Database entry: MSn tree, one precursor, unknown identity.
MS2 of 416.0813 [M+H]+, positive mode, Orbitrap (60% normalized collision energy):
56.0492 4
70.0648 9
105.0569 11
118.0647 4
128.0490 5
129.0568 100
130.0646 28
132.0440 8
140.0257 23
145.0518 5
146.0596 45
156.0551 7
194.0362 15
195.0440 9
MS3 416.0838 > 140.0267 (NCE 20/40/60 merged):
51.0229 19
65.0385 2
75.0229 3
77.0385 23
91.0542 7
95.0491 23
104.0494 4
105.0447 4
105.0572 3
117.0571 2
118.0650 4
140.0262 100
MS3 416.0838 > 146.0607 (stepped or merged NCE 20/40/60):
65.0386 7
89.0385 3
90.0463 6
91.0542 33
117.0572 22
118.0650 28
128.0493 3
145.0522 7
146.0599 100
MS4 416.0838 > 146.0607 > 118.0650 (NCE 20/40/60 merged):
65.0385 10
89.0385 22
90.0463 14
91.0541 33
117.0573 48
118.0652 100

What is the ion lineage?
C20H19ClN3O3S+ -(C13H12N2O3S)-> C7H7ClN+
C20H19ClN3O3S+ -(C11H11ClN2O2S)-> C9H8NO+ -(CO)-> C8H8N+
Question: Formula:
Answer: C20H18ClN3O3S
Question: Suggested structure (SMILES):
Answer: CN(C1CCN(c2ccccc2Cl)C1=O)S(=O)(=O)c1cccc2cnccc12
